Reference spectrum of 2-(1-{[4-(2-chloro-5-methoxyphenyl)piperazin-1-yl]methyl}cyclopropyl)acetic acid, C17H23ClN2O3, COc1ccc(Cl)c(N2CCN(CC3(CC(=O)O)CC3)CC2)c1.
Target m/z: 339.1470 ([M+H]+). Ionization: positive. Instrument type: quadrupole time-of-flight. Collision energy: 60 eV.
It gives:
pico m/z 71.050, int. 0.281
pico m/z 106.067, int. 0.203
pico m/z 134.060, int. 0.202
pico m/z 141.034, int. 0.156
pico m/z 147.057, int. 0.142
pico m/z 148.076, int. 0.681
pico m/z 149.083, int. 0.720
pico m/z 150.092, int. 0.301
pico m/z 168.022, int. 0.396
pico m/z 169.031, int. 0.412
pico m/z 184.053, int. 1.000
pico m/z 189.102, int. 0.133
